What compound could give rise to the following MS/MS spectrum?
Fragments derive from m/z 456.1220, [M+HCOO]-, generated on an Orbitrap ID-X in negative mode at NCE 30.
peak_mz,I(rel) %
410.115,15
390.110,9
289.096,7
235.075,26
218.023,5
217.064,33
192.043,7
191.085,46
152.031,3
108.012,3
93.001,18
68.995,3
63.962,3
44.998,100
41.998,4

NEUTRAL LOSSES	CH2O2 (formic acid from the adduct) to 410.115
FORMULA	C16H21F4N3O3S
SMILES	CCS(=O)(=O)N1CCC(NC(=O)NCc2ccc(F)cc2C(F)(F)F)CC1
